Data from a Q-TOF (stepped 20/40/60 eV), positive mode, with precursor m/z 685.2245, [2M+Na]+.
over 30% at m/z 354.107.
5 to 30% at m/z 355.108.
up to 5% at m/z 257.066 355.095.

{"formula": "C16H17N3O5", "precursor_ion": "C32H34N6NaO10+"}
